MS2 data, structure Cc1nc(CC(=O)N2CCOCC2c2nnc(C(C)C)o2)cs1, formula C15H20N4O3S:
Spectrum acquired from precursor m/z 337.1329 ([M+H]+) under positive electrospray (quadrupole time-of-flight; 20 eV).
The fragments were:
> 30 %: 337.1333 [C15H21N4O3S+], 140.0173 [C6H6NOS+], 86.0603 [C4H8NO+], 198.1245 [C9H16N3O2+]
5–30 %: 250.0646, 225.0696 [C10H13N2O2S+], 113.0716 [C5H9N2O+], 112.0223 [C5H6NS+]
≤ 5 %: 142.0131
Ion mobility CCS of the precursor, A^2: 176.6
